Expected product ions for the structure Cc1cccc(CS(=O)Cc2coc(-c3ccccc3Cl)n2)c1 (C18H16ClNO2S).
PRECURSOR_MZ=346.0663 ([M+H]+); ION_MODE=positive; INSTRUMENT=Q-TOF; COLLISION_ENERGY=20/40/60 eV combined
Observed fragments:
mz,intensity,formula
102.0473,17,
105.0710,97,C8H9+
137.0245,100,
138.0124,33,
164.0273,25,C9H7ClN+
192.0220,50,C10H7ClNO+
193.0297,77,
346.0682,14,C18H17ClNO2S+
